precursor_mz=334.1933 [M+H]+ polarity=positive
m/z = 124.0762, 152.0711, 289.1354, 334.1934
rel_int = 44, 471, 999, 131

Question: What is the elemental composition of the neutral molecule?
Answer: C18H24FN3O2
Question: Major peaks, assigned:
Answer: 289.1354 C16H18FN2O2+; 152.0711 C8H10NO2+; 124.0762 C7H10NO+
Question: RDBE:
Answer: 8
Question: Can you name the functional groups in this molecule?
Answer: amide; tertiary amine; benzene ring; aryl fluoride
Question: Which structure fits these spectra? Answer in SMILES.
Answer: c1(C(CNC(=O)c2oc(CCC)nc2C)N(C)C)cccc(F)c1
Question: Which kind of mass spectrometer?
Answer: Bruker timsTOF Pro 2
Question: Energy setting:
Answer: 20 eV
Question: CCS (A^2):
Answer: 187.2
